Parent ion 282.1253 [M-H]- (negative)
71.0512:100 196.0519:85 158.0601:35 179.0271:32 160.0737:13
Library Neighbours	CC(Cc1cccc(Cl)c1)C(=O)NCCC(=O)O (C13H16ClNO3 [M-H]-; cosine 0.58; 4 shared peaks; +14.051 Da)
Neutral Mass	283.1339
Formula	C15H22ClNO2
Fragments	196.0519 C10H11ClNO-, 179.0271 C10H8ClO-, 158.0601 C10H8NO-, 71.0512 C4H7O-
Smiles	CC(Cc1cccc(Cl)c1)C(=O)NCC(C)(C)CO
Name	3-(3-chlorophenyl)-N-(3-hydroxy-2,2-dimethylpropyl)-2-methylpropanamide
Instrument	Bruker timsTOF Pro 2
Collision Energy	40 eV
Ccs	169.5
